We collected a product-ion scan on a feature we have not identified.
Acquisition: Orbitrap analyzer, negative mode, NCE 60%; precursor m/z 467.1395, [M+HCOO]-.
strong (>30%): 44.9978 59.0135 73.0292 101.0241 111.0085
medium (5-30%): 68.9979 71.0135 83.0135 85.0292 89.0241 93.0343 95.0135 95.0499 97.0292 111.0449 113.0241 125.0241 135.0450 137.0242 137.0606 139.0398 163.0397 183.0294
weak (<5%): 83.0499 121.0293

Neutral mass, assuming [M+HCOO]-: 467.1395 - 44.9982 = 422.1413 Da.
101 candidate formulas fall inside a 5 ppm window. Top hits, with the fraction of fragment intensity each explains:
C16H21F3N4O6 -0.1 ppm, 100%
C22H22N4O3S +0.1 ppm, 100%
C14H18N10O6 +0.5 ppm, 100%
C23H28Cl2O3 -0.6 ppm, 100%
C17H26O12 -2.7 ppm, 100%
Tie-break: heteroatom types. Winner C17H26O12 (-2.7 ppm, RDBE 5); runner-up C14H18N10O6 needs more element kinds.
Breaking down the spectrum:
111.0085 C5H3O3-, loss of C13H24O11
101.0241 C4H5O3-, loss of C14H22O11
73.0292 C3H5O2-, loss of C15H22O12
59.0135 C2H3O2-, loss of C16H24O12; acetate or sugar cross-ring ion
44.9978 CHO2-, loss of C17H26O12
Which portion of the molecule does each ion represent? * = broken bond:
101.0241 *OC=C(*)C(=O)OC
59.0135 *C(=O)OC
State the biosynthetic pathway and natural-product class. Terpenoids; Monoterpenoids
The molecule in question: Lamalbid (C17H26O12), SMILES COC(=O)C1=COC(OC2OC(CO)C(O)C(O)C2O)C2C1C(O)C(O)C2(C)O.
